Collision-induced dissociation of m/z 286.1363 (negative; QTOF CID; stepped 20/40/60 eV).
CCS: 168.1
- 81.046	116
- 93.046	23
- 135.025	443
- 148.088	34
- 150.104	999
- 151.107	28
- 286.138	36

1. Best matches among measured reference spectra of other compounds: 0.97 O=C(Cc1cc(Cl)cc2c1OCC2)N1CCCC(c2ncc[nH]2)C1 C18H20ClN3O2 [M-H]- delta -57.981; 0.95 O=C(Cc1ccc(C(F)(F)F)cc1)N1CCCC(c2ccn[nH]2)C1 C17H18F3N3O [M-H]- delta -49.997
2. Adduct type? [M-H]-
3. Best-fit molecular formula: C16H18FN3O
4. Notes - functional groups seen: amide, benzene ring, piperidine, pyrazole, aryl fluoride
5. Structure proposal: O=C(Cc1cccc(F)c1)N1CCCC(c2ccn[nH]2)C1
